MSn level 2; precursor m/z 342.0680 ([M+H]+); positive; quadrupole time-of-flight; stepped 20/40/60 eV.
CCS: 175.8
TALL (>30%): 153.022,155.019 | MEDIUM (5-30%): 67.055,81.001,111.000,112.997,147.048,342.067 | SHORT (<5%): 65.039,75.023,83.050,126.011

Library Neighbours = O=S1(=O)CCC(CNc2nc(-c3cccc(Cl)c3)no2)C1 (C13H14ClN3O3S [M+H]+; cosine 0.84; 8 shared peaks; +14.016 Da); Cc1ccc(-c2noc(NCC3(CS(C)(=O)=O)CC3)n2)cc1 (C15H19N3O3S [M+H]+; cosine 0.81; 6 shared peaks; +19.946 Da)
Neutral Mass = 341.0601
Formula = C14H16ClN3O3S
Fragments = 153.022 C7H6ClN2+; 147.048 C6H11O2S+; 111.000 C6H4Cl+; 81.001 CH5O2S+; 67.055 C5H7+
Smiles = CS(=O)(=O)CC1(CNc2nc(-c3ccc(Cl)cc3)no2)CC1
Name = 3-(4-chlorophenyl)-N-{[1-(methanesulfonylmethyl)cyclopropyl]methyl}-1,2,4-oxadiazol-5-amine
